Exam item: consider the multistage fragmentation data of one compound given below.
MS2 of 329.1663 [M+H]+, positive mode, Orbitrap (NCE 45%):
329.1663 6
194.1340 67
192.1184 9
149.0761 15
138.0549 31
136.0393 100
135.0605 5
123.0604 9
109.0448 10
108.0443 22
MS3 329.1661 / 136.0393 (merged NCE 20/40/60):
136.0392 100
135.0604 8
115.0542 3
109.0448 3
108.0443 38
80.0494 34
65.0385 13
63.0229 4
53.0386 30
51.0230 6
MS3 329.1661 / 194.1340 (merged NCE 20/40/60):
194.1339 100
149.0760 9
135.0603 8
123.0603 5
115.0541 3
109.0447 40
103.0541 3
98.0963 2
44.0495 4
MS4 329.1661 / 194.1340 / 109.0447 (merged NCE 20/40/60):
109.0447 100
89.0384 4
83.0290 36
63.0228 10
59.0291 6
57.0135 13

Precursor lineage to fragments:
C19H22FN2O2+, minus C12H16FN gives C7H6NO2+
C19H22FN2O2+, minus C7H5NO2 gives C12H17FN+, minus C5H11N gives C7H6F+
Provide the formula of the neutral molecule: C19H21FN2O2. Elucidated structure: O=C(c1c[nH]c(=O)cc1C)N1CCCC(c2ccc(F)cc2)CC1.
